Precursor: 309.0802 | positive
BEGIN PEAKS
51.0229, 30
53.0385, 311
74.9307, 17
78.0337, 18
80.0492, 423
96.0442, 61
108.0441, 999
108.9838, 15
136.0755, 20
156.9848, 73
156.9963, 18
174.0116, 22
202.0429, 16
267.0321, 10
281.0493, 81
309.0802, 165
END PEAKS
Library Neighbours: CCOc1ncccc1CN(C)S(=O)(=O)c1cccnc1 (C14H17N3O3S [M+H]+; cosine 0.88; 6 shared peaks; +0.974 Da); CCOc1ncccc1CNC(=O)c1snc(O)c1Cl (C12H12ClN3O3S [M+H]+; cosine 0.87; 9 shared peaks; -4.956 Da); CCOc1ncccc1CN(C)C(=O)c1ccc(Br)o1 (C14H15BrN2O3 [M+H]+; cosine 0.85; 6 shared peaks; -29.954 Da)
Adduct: [M+H]+
Formula: C15H14ClFN2O2
Neutral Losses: C2H4 (ethylene) to 281.0493
Name: 2-CHLORO-N-[(2-ETHOXYPYRIDIN-3-YL)METHYL]-5-FLUOROBENZAMIDE
Smiles: CCOc1ncccc1CNC(=O)c1cc(F)ccc1Cl
Instrument: Orbitrap ID-X, MSn scans merged into one pseudo-MS2
Collision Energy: stepped or merged NCE 20/30/40/60
